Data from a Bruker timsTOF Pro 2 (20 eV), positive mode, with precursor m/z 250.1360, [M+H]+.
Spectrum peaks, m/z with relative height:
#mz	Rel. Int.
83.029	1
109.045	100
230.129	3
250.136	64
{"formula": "C13H16FN3O", "groups": "benzene ring, aryl fluoride", "smiles": "CC(C)(C)c1nnc(NCc2ccc(F)cc2)o1"}
